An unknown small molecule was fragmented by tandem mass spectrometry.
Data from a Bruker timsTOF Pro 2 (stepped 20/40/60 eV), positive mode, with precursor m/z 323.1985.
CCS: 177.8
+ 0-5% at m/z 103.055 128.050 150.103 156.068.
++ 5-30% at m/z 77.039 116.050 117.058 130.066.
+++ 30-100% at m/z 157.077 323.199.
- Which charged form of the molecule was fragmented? [M+H]+
- What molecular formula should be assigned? C18H22N6
- Resolved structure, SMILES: CCc1nc2n(n1)CC(NCc1ccn(-c3ccccc3)n1)CC2
- Can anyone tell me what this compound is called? 2-ethyl-N-[(1-phenyl-1H-pyrazol-3-yl)methyl]-5H,6H,7H,8H-[1,2,4]triazolo[1,5-a]pyridin-6-amine
